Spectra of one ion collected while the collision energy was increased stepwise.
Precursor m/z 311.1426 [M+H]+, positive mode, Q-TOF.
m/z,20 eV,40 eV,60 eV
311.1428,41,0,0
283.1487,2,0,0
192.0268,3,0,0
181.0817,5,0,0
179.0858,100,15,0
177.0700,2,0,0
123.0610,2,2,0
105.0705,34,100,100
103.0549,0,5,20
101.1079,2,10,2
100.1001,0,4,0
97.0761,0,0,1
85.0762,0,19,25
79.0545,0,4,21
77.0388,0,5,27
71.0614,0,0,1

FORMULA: C15H22N2O3S
SMILES: Cc1ccccc1CC(=O)N1CCN(S(C)(=O)=O)C(C)C1
